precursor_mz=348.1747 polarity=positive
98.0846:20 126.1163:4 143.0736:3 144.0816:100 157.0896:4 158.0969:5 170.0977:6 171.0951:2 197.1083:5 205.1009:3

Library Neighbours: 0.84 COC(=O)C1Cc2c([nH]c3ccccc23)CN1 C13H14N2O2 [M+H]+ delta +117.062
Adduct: [M+H]+
Neutral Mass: 347.1667
Formula: C18H25N3O2S
Precursor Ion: C18H26N3O2S+
Smiles: C1CN(CCS(C)(=O)=O)CCN1Cc1cc(C)nc2ccccc12
Name: 4-{[4-(2-methanesulfonylethyl)piperazin-1-yl]methyl}-2-methylquinoline
Instrument: Bruker timsTOF Pro 2
Collision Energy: 40 eV
Ccs: 185.5
